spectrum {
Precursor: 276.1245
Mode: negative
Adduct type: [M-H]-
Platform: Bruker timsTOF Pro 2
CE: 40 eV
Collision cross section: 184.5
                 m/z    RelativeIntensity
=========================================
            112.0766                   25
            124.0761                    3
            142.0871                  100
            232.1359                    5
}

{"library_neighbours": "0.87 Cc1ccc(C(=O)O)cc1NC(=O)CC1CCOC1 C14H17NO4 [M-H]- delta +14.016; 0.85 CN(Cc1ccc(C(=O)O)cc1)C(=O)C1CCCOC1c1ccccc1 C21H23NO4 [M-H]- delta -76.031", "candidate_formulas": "C15H19NO4 (+1.3 ppm), C12H20FNO5 (-2.8 ppm), C10H20ClN5O2 (+4.4 ppm); 14 CHNOPSFCl formulas within 10 ppm", "formula": "C15H19NO4", "fragments": "232.1359 C14H18NO2-, 142.0871 C7H12NO2-, 112.0766 C6H10NO-", "smiles": "O=C(CC1CCOCC1)NCc1ccc(C(=O)O)cc1"}
